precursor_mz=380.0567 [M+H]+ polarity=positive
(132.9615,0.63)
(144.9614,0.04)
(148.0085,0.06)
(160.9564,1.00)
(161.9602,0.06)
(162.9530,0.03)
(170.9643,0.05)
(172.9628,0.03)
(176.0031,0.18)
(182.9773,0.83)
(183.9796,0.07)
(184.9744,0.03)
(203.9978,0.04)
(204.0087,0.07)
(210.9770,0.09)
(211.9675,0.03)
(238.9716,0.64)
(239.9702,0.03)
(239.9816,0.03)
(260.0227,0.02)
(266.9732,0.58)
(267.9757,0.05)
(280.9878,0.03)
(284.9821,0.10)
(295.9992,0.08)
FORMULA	C17H15Cl2N3O3
FRAGMENTS	295.9992 C12H8Cl2N3O2+; 266.9732 C11H5Cl2N2O2+; 160.9564 C6H3Cl2O+; 144.9614 C6H3Cl2+; 132.9615 C5H3Cl2+
GROUPS	amide, alcohol, benzene ring, aryl chloride
SMILES	O=C(c1ccc(Oc2cccc(Cl)c2Cl)nn1)N1CC(O)(C2CC2)C1
INSTRUMENT	Bruker timsTOF Pro 2
COLLISION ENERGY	40 eV
CCS	191.3
